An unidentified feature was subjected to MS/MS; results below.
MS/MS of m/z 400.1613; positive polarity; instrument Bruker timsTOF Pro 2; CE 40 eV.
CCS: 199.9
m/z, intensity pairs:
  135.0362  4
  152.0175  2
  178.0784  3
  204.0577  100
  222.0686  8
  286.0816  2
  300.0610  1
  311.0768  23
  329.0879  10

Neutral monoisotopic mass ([M+H]+): 400.1613 - 1.0073 = 399.1540 Da
Taking C20H22FN5OS from the 114 candidates at 10 ppm (+2.8 ppm error, RDBE 12).
Annotated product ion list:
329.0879 C16H14FN4OS+, loss of pyrrolidine (C4H9N)
311.0768 C16H12FN4S+, loss of C4H11NO
204.0577 C10H7FN3O+, loss of C10H16N2S
Annotation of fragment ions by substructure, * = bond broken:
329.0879 *C(CNC(=O)c1nc(C)n(-c2ccc(F)cc2)n1)c1cccs1
204.0577 *C(=O)c1nc(C)n(-c2ccc(F)cc2)n1
Final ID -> Cc1nc(C(=O)NCC(c2cccs2)N2CCCC2)nn1-c1ccc(F)cc1 | C20H22FN5OS
